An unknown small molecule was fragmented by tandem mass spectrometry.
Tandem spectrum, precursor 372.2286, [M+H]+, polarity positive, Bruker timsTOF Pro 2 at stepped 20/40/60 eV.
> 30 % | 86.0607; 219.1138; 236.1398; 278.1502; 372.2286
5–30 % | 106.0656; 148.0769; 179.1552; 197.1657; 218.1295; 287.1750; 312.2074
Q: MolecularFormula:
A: C21H29N3O3
Q: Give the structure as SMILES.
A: CC(=O)Nc1cccc(CC(=O)N2CCN(C(C)=O)C3(CCCCC3)C2)c1
